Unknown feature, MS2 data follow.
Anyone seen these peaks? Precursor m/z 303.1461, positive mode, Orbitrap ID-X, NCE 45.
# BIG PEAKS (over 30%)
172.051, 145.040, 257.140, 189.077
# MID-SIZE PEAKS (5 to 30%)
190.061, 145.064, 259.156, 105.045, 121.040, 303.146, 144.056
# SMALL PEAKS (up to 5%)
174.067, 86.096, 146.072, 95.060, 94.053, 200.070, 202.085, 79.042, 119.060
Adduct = [M+H]+
Precursor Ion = C15H19N4O3+
Formula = C15H18N4O3
Smiles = CCC(C)C(NC(=O)c1cnn(-c2cccnc2)c1)C(=O)O
